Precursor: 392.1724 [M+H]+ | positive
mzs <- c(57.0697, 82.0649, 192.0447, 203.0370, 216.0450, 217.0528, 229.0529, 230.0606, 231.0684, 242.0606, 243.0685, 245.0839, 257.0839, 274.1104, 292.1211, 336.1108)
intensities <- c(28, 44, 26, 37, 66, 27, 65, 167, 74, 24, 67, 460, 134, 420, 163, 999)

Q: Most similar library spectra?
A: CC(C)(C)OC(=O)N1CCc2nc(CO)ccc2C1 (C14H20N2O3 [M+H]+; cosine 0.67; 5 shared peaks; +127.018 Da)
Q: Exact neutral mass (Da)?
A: 391.1663
Q: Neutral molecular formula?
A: C20H26ClN3O3
Q: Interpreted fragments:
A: 336.1108 C16H19ClN3O3+, 274.1104 C15H17ClN3+, 245.0839 C14H14ClN2+
Q: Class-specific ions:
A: 57.0697 = butyl cation
Q: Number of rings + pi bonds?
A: 9
Q: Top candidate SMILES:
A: CC(C)(C)OC(=O)N1CCC(C(C)(O)c2ccc3cnc(Cl)cc3n2)CC1
Q: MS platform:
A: Orbitrap ID-X
Q: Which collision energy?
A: stepped or merged NCE 15/20/60
